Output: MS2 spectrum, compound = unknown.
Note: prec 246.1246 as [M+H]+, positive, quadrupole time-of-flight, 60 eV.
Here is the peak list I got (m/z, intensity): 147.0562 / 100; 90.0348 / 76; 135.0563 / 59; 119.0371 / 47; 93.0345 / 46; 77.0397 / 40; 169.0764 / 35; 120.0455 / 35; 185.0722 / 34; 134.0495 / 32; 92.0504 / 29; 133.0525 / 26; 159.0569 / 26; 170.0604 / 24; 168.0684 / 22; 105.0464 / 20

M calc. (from [M+H]+): 246.1246 - 1.0073 = 245.1173 Da
10 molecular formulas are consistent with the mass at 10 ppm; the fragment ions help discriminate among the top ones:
C11H20NO3P -3.1 ppm, 65%
C13H15N3O2 +3.7 ppm, 100%
C8H16ClN7 +7.1 ppm, 80%
Annotation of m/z 169.0764 as C11H9N2+ requires C13H15N3O2; C8H16ClN7 cannot supply it.
Given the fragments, C13H15N3O2 is the most plausible formula (+3.7 ppm; RDBE 8).
My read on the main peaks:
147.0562 C8H7N2O+, loss of C5H9NO
135.0563 C7H7N2O+, loss of C6H9NO
119.0371 C7H5NO+, loss of C6H11N2O
93.0345 C6H5O+, loss of C7H11N3O
90.0348 C6H4N+, loss of C7H12N2O2
The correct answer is (3S,4S)-1-(1,3-benzoxazol-2-yl)-4-methylpyrrolidine-3-carboxamide, C13H15N3O2, SMILES CC1CN(c2nc3ccccc3o2)CC1C(N)=O.
